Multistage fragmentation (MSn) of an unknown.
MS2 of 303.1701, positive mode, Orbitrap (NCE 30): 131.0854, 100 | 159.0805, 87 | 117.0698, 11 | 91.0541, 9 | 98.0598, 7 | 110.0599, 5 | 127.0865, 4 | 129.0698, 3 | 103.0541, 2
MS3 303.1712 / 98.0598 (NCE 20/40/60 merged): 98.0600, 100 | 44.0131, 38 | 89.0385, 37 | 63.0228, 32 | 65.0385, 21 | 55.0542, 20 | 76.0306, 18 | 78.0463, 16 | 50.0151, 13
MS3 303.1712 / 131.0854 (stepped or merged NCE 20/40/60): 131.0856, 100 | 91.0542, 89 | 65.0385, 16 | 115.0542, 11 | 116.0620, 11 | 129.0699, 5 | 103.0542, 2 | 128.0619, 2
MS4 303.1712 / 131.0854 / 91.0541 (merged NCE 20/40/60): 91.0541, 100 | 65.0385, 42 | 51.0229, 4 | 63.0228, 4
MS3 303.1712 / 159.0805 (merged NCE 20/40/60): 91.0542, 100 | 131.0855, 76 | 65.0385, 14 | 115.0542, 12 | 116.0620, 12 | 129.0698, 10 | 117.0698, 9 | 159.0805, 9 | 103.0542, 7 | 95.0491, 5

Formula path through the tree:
C17H23N2O3+, minus C12H15NO2 gives C5H8NO+
C17H23N2O3+, minus C7H12N2O3 gives C10H11+, minus C3H4 gives C7H7+
C17H23N2O3+, minus C6H12N2O2 gives C11H11O+
adduct: [M+H]+
formula: C17H22N2O3
smiles: NC(=O)C1(O)CCN(C(=O)C2(Cc3ccccc3)CC2)CC1
